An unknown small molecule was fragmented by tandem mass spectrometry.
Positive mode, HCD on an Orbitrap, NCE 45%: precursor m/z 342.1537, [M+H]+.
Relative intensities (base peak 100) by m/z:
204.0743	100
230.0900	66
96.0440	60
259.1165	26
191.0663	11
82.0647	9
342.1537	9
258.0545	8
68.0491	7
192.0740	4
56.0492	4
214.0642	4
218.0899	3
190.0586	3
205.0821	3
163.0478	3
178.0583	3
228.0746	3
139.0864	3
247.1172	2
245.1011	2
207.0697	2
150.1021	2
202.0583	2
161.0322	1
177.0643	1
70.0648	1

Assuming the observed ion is [M+H]+, M is 342.1537 - 1.0073 = 341.1464 Da.
Taking C15H18F3N5O from the 23 candidates at 5 ppm (+0.2 ppm error, RDBE 8).
Proposed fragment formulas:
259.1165 C11H14F3N4+, loss of C4H5NO
230.0900 C10H11F3N3+, loss of C5H8N2O
204.0743 C8H9F3N3+, loss of C7H10N2O
96.0440 C5H6NO+, loss of C10H13F3N4
82.0647 C5H8N+, loss of C10H11F3N4O
Bond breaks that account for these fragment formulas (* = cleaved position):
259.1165 *CN1CCN(c2cc(C(F)(F)F)nc(C)n2)CC1
230.0900 *CCN(CC*)c1cc(C(F)(F)F)nc(C)n1
96.0440 *Cc1cc(C)no1
The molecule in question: 2-methyl-4-{4-[(3-methyl-1,2-oxazol-5-yl)methyl]piperazin-1-yl}-6-(trifluoromethyl)pyrimidine (C15H18F3N5O), SMILES c1c(C)noc1CN1CCN(c2cc(C(F)(F)F)nc(C)n2)CC1.
